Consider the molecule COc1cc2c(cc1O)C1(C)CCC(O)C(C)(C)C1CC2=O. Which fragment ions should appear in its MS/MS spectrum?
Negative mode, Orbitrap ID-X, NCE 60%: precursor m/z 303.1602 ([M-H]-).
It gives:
m/z (Th),height,ion
189.092,0.149,C12H13O2-
201.055,0.135,C12H9O3-
202.063,0.127,C12H10O3-
215.071,0.103,C13H11O3-
216.078,0.074,C13H12O3-
245.117,0.418,C15H17O3-
260.141,0.327,C16H20O3-
271.133,0.244,C17H19O3-
273.112,0.819,C16H17O4-
288.135,1.000,C17H20O4-
303.159,0.219,C18H23O4-
